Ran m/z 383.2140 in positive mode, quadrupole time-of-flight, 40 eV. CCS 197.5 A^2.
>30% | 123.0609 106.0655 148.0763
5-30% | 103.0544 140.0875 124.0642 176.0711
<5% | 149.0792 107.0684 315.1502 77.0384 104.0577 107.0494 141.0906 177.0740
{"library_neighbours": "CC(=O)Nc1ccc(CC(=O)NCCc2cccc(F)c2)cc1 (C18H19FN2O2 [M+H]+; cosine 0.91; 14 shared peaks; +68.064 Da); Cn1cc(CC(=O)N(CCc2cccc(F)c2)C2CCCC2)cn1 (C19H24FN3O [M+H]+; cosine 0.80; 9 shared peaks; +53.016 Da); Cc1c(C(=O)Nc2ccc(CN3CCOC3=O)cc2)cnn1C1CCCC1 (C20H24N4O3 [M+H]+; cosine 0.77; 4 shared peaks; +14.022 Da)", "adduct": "[M+H]+", "neutral_mass": "382.2057", "candidate_formulas": "C23H27FN2O2 (+2.8 ppm), C15H31FN4O4S (+4.5 ppm), C18H36ClO4P (+7.2 ppm), C21H35O2PS (-7.4 ppm); 54 CHNOPSFCl formulas within 10 ppm", "formula": "C23H27FN2O2", "diagnostic_ions": "77.0384 = phenyl", "groups": "amide, benzene ring, aryl fluoride", "smiles": "CC(=O)Nc1ccc(CC(=O)N(CCc2ccc(F)cc2)C2CCCC2)cc1"}
